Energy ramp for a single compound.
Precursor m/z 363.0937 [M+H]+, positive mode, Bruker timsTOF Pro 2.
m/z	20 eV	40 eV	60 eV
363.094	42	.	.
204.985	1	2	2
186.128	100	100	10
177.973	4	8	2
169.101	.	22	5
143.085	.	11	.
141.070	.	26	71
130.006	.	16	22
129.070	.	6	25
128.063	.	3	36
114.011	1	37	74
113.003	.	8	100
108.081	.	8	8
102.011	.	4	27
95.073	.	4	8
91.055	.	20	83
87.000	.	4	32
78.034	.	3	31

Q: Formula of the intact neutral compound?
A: C18H19ClN2O2S
Q: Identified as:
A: 6-[(5-chloropyridin-3-yl)sulfonyl]-8-phenyl-6-azaspiro[3.4]octane
Q: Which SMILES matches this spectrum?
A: O=S(=O)(c1cncc(Cl)c1)N1CC(c2ccccc2)C2(CCC2)C1
